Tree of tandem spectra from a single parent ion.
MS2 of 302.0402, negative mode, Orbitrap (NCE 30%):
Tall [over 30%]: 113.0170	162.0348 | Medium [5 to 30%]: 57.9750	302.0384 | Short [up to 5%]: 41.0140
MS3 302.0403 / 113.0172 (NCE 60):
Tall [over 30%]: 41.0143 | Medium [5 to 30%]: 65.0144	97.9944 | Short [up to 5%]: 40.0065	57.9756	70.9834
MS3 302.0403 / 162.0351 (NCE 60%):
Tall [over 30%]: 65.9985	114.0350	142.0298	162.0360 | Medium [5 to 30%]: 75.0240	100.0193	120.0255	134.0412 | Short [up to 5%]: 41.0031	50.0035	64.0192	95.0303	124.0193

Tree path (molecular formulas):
C14H9FN3O2S-, minus C10H4FNO2 gives C4H5N2S-
Give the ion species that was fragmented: [M-H]-. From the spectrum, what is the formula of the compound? C14H10FN3O2S. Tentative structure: Cc1cnc(NC(=O)c2c[nH]c3c(F)cccc3c2=O)s1.
